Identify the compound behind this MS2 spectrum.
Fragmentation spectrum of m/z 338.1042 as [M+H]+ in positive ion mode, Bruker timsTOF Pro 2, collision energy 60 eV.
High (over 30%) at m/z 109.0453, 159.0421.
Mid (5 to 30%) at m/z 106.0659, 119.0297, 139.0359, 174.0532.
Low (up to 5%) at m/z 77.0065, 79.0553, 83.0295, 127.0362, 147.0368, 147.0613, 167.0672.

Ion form [M+H]+; neutral M computed as 338.1042 - 1.0073 = 337.0969.
Of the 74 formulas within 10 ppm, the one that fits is C14H18F3NO3S (+2.9 ppm, RDBE 5).
Formulas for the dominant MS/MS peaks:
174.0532 C8H7F3N+, loss of C6H12O3S
159.0421 C8H6F3+, loss of C6H13NO3S
139.0359 C8H5F2+, loss of C6H14FNO3S
119.0297 C8H4F+, loss of C6H15F2NO3S
109.0453 C7H6F+, loss of C7H13F2NO3S
With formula C14H18F3NO3S, the structure that explains the spectrum is CC(C)S(=O)(=O)C(C)C(=O)NCc1ccc(C(F)(F)F)cc1.
